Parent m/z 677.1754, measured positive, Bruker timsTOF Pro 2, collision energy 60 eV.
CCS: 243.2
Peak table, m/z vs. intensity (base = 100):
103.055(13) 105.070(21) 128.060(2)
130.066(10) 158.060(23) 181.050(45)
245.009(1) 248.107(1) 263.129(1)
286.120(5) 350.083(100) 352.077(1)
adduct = [2M+Na]+
formula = C18H17NO3S
smiles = Cc1ccccc1CS(=O)(=O)Cc1coc(-c2ccccc2)n1
